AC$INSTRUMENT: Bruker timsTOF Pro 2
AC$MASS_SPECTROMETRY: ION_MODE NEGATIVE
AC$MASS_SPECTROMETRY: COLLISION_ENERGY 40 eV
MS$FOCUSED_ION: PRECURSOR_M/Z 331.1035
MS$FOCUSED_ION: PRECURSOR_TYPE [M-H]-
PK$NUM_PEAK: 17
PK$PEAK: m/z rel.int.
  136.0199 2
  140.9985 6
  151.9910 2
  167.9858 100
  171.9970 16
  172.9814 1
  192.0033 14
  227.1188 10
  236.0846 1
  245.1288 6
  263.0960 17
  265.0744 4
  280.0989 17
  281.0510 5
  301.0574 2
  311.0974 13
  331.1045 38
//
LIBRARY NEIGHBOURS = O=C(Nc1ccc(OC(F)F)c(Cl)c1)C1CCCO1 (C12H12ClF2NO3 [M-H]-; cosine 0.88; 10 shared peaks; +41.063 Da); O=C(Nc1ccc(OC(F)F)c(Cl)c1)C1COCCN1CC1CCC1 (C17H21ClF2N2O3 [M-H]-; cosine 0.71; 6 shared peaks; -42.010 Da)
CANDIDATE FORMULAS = C15H19ClF2N2O2 (+1.4 ppm), C8H21FN6O3S2 (+2.2 ppm), C8H18F2N6O4S (+8.9 ppm); 71 CHNOPSFCl formulas within 10 ppm
FORMULA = C15H19ClF2N2O2
NEUTRAL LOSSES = FH (hydrogen fluoride) to 311.0974
SMILES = CC1CC(C(=O)Nc2ccc(OC(F)F)c(Cl)c2)CCN1C
NAME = (2S,4S)-N-[3-chloro-4-(difluoromethoxy)phenyl]-1,2-dimethylpiperidine-4-carboxamide
